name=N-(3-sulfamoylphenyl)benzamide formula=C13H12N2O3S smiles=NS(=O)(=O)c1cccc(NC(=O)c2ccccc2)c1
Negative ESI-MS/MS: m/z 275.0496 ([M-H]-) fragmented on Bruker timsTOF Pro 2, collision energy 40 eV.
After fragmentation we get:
#质荷比 | 相对强度 | 归属
77.0407 | 3.0 | C6H5-
77.9651 | 4.8 | NO2S-
79.9819 | 16.9 | H2NO2S-
90.0360 | 41.0 | C6H4N-
120.0456 | 7.5 | C7H6NO-
133.0415 | 37.5 | 
134.0251 | 9.1 | 
153.9971 | 31.1 | C6H4NO2S-
195.0691 | 100.0 | C13H9NO-
197.0029 | 46.4 | C7H5N2O3S-
211.0881 | 6.2 | 
275.0501 | 11.0 | C13H11N2O3S-
